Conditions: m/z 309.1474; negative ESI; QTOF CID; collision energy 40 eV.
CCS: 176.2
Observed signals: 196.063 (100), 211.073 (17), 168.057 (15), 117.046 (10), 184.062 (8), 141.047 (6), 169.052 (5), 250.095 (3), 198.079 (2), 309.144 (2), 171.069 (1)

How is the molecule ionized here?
[M-H]-
Top-ranked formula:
C16H18N6O
Double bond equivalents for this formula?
11
Key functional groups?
pyridine
Structure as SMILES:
c1(-c2nnc3ccc(NCC4CC(C)CO4)nn23)cccnc1
Compound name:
N-[(4-methyloxolan-2-yl)methyl]-3-(pyridin-3-yl)-[1,2,4]triazolo[4,3-b]pyridazin-6-amine
